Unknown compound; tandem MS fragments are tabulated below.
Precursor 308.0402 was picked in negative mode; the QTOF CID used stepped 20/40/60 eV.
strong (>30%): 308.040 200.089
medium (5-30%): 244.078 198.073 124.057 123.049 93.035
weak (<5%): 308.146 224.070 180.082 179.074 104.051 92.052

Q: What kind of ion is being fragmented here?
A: [M-H]-
Q: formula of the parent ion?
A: C14H11FNO4S-
Q: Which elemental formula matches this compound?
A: C14H12FNO4S
Q: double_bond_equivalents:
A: 9
Q: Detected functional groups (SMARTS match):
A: carboxylic acid, aniline nitrogen, sulfonamide, benzene ring, aryl fluoride
Q: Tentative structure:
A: Cc1ccc(NS(=O)(=O)c2ccc(C(=O)O)cc2)cc1F
